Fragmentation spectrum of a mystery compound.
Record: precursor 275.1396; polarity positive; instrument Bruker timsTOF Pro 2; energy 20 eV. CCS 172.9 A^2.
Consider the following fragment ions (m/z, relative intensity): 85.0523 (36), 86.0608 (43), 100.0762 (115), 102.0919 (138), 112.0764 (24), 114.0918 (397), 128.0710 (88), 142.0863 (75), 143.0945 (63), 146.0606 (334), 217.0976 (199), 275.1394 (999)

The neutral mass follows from [M+H]+ as 275.1396 - 1.0073 = 274.1323 Da.
10 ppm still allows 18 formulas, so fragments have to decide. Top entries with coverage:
C15H18N2O3 +2.1 ppm, 100%
C9H19N6O2P +5.9 ppm, 78%
C8H15FN8O2 +7.7 ppm, 100%
Tied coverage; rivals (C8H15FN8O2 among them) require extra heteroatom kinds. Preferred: C15H18N2O3, +2.1 ppm, RDBE 8.
Peak-by-peak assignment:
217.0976 C12H13N2O2+, loss of C3H6O
146.0606 C9H8NO+, loss of C6H11NO2
114.0918 C6H12NO+, loss of C9H7NO2
102.0919 C5H12NO+, loss of C10H7NO2
100.0762 C5H10NO+, loss of C10H9NO2; methylene-morpholinium
The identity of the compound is CC1COCCN1C(=O)COc1ccc(CC#N)cc1, formula C15H18N2O3.
